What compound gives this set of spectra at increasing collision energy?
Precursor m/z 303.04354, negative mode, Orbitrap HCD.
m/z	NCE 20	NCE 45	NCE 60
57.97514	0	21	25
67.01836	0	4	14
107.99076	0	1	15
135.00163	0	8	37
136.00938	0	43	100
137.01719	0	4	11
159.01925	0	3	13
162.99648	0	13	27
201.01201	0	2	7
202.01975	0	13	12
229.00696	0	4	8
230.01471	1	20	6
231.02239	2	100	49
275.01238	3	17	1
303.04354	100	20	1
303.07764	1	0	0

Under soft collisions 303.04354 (C14H11N2O4S-) leads; under hard collisions 136.00938 (C6H4N2S-) leads.
The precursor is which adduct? [M-H]-. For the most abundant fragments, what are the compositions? 275.01238 C12H7N2O4S-, 231.02239 C11H7N2O2S-, 230.01471 C11H6N2O2S-, 162.99648 C7H3N2OS-, 137.01719 C6H5N2S-, 136.00938 C6H4N2S-, 135.00163 C6H3N2S-, 67.01836 C4H3O-. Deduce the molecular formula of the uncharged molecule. C14H12N2O4S. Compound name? ethyl 4-cyano-5-(2-furoylamino)-3-methylthiophene-2-carboxylate. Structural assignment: o1cccc1C(=O)Nc1sc(C(=O)OCC)c(C)c1C#N.
